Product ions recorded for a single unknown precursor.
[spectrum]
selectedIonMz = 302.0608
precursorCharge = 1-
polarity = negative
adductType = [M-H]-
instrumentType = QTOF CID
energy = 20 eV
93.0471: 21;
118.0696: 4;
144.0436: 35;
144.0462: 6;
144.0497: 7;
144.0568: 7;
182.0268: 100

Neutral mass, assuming [M-H]-: 302.0608 + 1.0073 = 303.0681 Da.
53 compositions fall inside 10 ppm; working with C14H13N3O3S (+1.0 ppm; RDBE 10).
Assigned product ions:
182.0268 C8H8NO2S-, loss of C6H4N2O
144.0568 C8H6N3-, loss of C6H6O3S
144.0462 C9H6NO-, loss of C5H6N2O2S
93.0471 C5H5N2-, loss of C9H7NO3S
Substructures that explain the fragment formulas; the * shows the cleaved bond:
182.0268 *NC1CS(=O)(=O)c2ccccc21
93.0471 *Nc1ccncc1
Note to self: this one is O=C(Nc1ccncc1)NC1CS(=O)(=O)c2ccccc21, C14H13N3O3S.
